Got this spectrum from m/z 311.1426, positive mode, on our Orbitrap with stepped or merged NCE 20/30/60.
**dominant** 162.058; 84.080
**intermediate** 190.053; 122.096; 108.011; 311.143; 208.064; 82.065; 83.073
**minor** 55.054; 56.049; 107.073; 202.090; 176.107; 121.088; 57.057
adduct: [M+H]+
neutral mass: 310.1351
precursor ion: C15H23N2O3S+
fragments: 190.053 C7H12NO3S+, 162.058 C6H12NO2S+, 84.080 C5H10N+
diagnostic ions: 84.080 = tetrahydropyridinium (piperidine type)
formula: C15H22N2O3S
rdbe: 6
groups: amide; sulfonamide; benzene ring; piperidine
smiles: Cc1cc(C)cc(NC(=O)C2CCN(S(C)(=O)=O)CC2)c1
